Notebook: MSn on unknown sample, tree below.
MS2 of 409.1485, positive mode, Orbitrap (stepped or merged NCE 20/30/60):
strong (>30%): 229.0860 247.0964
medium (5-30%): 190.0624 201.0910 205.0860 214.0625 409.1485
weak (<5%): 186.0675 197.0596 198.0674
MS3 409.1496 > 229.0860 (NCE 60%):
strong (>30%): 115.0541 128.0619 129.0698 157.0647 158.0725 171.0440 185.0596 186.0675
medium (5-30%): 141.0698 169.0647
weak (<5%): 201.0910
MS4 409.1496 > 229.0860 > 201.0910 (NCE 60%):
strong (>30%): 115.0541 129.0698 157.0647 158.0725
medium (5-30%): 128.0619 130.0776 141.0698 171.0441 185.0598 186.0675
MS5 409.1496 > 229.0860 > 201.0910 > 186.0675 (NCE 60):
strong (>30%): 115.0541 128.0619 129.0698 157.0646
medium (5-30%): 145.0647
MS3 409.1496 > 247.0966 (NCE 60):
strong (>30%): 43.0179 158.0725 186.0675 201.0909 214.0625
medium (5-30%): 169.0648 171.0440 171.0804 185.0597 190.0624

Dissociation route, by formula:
C20H25O9+ -(C6H12O6)-> C14H13O3+ -(CO)-> C13H13O2+ -(CH3)-> C12H10O2+
C20H25O9+ -(C6H10O5)-> C14H15O4+
1. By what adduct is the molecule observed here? [M+H]+
2. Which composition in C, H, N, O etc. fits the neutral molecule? C20H24O9
3. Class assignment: Organic oxygen compounds > Organooxygen compounds
4. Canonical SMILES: COc1cc(OC2OC(CO)C(O)C(O)C2O)cc2cc(C)c(C(C)=O)c(O)c12
5. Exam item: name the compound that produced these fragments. Tinnevellin glucoside
6. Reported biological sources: Senna alexandrina
